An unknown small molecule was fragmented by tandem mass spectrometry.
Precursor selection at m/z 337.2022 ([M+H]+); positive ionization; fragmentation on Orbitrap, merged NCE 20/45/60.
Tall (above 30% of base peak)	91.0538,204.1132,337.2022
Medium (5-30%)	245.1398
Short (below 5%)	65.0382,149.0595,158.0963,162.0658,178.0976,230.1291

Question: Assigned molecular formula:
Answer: C20H24N4O
Question: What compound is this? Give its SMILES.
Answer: CC1CC(=O)c2cnc(N3CCN(Cc4ccccc4)CC3)nc2C1
